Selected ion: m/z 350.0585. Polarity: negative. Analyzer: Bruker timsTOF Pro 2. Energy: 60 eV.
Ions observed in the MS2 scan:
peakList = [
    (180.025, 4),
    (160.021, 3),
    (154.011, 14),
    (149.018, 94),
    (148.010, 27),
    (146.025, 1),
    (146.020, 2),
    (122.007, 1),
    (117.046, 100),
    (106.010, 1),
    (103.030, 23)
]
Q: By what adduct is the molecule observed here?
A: [M-H]-
Q: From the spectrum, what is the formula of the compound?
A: C16H12F3N3OS
Q: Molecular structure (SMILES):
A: c1cc(F)c(F)c(F)c1NC(=O)C(C)Sc1ncc2ccccn12
Q: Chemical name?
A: 2-{imidazo[1,5-a]pyridin-3-ylsulfanyl}-N-(2,3,4-trifluorophenyl)propanamide
